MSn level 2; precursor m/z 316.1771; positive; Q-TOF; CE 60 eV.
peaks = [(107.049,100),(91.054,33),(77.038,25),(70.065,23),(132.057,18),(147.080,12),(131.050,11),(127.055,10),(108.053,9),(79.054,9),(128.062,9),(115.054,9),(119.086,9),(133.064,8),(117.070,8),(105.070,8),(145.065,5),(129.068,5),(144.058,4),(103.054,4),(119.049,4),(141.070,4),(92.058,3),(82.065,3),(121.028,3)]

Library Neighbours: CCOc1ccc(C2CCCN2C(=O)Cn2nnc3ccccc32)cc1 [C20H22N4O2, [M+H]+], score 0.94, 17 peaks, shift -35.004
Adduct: [M+H]+
Formula: C16H21N5O2
Smiles: c1cc(C2CCCN2C(=O)Cn2nnnc2C)ccc1OCC
